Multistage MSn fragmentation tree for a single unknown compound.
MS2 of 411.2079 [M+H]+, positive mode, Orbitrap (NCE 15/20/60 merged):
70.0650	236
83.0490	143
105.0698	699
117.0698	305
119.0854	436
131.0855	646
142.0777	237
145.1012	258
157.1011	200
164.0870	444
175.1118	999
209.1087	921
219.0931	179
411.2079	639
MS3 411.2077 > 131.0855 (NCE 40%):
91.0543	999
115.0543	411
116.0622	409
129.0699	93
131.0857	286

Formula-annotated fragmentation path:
C24H28FN2O3+ -(C14H17FN2O3)-> C10H11+
Formula	C24H27FN2O3
Smiles	Cc1ccccc1C1(C(=O)NC2CCCN(c3ccccc3F)C2=O)CCOCC1
Name	N-[1-(2-fluorophenyl)-2-oxopiperidin-3-yl]-4-(2-methylphenyl)oxane-4-carboxamide
